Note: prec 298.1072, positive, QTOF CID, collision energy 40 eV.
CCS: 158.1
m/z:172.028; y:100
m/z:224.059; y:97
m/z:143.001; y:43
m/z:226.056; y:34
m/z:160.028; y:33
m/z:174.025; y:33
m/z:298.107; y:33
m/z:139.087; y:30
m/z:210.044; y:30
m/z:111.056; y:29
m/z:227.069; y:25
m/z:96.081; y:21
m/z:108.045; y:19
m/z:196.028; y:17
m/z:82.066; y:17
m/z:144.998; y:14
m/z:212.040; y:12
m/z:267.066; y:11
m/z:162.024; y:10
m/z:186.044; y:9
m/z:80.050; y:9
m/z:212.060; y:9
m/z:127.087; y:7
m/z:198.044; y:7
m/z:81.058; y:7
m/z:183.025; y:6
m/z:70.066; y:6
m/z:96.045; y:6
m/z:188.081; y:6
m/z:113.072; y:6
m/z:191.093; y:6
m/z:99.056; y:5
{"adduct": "[M+H]+", "neutral_mass": "297.0993", "formula": "C12H16ClN5O2", "groups": "methoxy, urea, piperidine, pyrimidine, aryl chloride", "smiles": "COc1ncc(Cl)c(N2CCC3C(C2)NC(=O)N3C)n1", "name": "(3aR,7aS)-5-(5-chloro-2-methoxypyrimidin-4-yl)-1-methyl-octahydro-1H-imidazo[4,5-c]pyridin-2-one"}
